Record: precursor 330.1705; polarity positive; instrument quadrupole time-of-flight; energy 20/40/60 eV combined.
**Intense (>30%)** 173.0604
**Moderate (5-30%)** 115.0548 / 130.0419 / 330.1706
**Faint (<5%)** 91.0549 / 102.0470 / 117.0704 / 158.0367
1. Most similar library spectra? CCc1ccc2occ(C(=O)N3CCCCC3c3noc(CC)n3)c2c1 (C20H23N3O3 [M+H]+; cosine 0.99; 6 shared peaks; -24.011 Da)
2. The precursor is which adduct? [M+H]+
3. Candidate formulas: C19H23NO4 (+1.6 ppm), C14H29F2NOS2 (-8.0 ppm), C17H22F3NO2 (+9.0 ppm); 36 CHNOPSFCl formulas within 10 ppm
4. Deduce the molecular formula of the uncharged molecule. C19H23NO4
5. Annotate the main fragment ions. 173.0604 C11H9O2+, 130.0419 C9H6O+, 115.0548 C9H7+, 91.0549 C7H7+
6. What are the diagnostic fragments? 91.0549 = benzyl/tropylium
7. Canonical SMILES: COC(=O)CC1CCN(C(=O)c2coc3ccc(CC)cc23)CC1
